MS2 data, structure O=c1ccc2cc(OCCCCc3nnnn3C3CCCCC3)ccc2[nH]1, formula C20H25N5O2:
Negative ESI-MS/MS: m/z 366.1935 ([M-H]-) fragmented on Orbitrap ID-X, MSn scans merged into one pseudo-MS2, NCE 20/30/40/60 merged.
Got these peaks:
159.032:999 C9H5NO2-, 366.192:253 C20H24N5O2-, 131.038:148 C8H5NO-
